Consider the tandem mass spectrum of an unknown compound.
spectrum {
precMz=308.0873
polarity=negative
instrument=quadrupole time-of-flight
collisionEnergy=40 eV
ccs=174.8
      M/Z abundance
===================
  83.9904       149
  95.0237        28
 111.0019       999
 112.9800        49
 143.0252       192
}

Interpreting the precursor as [M-H]- gives M = 308.0873 + 1.0073, i.e. 309.0946 Da.
Formula: C14H16FN3O2S, -0.5 ppm, RDBE 8 (one of 46 candidates at 10 ppm).
Diagnostic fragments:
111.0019 C4H3N2S-, loss of C10H12FNO2
83.9904 C3H2NS-, loss of C11H13FN2O2
Cleavage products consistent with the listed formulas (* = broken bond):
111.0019 *Cc1csc(N*)n1
83.9904 *c1csc(*)n1
Best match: COCc1csc(NC(=O)NCCc2ccccc2F)n1 [C14H16FN3O2S]
